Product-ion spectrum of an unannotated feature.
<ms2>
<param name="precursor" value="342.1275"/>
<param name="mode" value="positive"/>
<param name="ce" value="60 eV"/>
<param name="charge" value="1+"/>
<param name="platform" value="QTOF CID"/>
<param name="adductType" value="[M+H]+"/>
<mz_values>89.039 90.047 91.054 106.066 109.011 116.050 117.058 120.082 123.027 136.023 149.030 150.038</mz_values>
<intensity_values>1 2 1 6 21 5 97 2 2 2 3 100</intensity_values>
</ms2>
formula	C18H19N3O2S
groups	amide; lactam; aniline nitrogen; thioether; benzene ring
smiles	O=C(CN1C(=O)CSc2ccccc21)NCCNc1ccccc1
